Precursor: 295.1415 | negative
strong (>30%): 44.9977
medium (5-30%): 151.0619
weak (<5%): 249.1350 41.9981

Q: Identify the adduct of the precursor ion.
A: [M+HCOO]-
Q: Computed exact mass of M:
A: 250.1430
Q: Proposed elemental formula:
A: C12H18N4O2
Q: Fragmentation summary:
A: 249.1350 C12H17N4O2-; 151.0619 C6H7N4O-
Q: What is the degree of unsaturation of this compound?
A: 6
Q: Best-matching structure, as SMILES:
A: O=C(NCCC1(O)CCC1)NCc1cccnn1
Q: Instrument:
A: Orbitrap ID-X
Q: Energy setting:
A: 20% (normalized)
